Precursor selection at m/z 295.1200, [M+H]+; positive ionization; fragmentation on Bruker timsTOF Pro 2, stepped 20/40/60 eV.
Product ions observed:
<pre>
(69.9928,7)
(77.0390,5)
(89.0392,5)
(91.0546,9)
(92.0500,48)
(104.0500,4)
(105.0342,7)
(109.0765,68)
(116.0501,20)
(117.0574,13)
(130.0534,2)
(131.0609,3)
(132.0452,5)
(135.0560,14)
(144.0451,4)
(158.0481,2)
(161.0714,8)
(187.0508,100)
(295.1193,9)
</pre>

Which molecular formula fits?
C16H14N4O2
Structure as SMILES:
N(C(=O)NCc1ccccn1)c1cc(-c2ccccc2)on1
Library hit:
3-(5-phenyl-1,2-oxazol-3-yl)-1-[(pyridin-2-yl)methyl]urea
